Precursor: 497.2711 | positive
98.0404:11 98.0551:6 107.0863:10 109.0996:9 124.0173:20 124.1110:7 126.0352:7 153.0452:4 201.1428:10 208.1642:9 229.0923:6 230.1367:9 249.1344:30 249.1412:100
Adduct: [2M+H]+
What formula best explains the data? C14H17FN2O
Q: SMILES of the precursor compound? O=C(c1ccncc1F)N1CC2CCCCC2C1
Instrument: Bruker timsTOF Pro 2
Which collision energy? 60 eV
Collision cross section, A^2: 231.7
